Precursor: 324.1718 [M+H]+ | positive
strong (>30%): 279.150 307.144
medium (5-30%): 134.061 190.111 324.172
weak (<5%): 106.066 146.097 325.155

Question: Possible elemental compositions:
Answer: C10H23FN7O2P (+3.2 ppm), C19H21N3O2 (+3.5 ppm), C12H18FN9O (+8.3 ppm); 27 CHNOPSFCl formulas within 10 ppm
Question: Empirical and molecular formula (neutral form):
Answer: C19H21N3O2
Question: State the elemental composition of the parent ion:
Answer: C19H22N3O2+
Question: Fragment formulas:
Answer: 307.144 C19H19N2O2+, 279.150 C18H19N2O+, 190.111 C11H14N2O+, 134.061 C8H8NO+
Question: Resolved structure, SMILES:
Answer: N1(Cc2ccc(C(N)=O)cc2)c2ccccc2C(C(N)=O)CC1C
Question: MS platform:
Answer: Bruker timsTOF Pro 2
Question: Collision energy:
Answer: 20 eV
Question: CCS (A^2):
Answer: 178.0
